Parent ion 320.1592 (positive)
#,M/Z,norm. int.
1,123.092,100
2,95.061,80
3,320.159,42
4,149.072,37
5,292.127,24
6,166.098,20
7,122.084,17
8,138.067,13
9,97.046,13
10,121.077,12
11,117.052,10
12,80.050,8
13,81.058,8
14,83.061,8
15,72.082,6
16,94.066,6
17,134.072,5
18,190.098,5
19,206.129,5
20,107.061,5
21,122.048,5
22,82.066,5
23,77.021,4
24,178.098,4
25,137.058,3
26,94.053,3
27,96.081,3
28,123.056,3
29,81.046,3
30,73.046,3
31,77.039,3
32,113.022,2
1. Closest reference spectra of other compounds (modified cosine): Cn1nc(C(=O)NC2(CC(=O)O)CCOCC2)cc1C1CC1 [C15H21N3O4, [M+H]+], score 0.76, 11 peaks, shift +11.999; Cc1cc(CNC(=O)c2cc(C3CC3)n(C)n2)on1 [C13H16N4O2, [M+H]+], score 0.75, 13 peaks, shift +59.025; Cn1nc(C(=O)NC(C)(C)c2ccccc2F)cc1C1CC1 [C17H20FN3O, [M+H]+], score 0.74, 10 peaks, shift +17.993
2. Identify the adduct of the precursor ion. [M+H]+
3. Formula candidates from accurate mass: C14H20F3N3O2 (+3.6 ppm), C12H25N5OS2 (+5.9 ppm), C9H23F2N5O3S (+9.3 ppm); 31 CHNOPSFCl formulas within 10 ppm
4. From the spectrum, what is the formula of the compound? C14H20F3N3O2
5. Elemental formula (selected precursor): C14H21F3N3O2+
6. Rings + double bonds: 5
7. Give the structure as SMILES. FC(F)(F)C(O)C(NC(=O)c1cc(C2CC2)n(C)n1)C(C)C
8. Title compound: 5-cyclopropyl-1-methyl-N-[(2S,3S)-1,1,1-trifluoro-2-hydroxy-4-methylpentan-3-yl]-1H-pyrazole-3-carboxamide
9. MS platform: Bruker timsTOF Pro 2
10. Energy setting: 40 eV
